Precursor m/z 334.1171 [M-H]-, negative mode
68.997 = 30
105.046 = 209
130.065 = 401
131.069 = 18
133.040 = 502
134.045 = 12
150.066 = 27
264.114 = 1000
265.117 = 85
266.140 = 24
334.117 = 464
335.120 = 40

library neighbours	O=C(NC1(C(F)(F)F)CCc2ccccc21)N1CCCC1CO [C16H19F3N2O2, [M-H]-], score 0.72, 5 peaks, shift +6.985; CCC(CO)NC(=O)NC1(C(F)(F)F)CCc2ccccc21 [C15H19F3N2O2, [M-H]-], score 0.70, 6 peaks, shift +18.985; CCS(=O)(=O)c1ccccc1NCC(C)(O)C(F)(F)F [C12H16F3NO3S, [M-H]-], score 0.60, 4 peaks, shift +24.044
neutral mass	335.1245
candidate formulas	C17H16F3N3O (-0.5 ppm), C11H18FN5O6 (+0.8 ppm), C9H20F3N5O3S (+1.4 ppm), C10H13F4N9 (+4.1 ppm), C10H23ClFN3O6 (-4.7 ppm); 59 CHNOPSFCl formulas within 10 ppm
formula	C17H16F3N3O
precursor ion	C17H15F3N3O-
groups	urea, benzene ring, pyridine, trifluoromethyl
smiles	c1cccc2c1C(NC(=O)NCc1cccnc1)(C(F)(F)F)CC2
instrument	Bruker timsTOF Pro 2
collision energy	20 eV
ccs	172.5
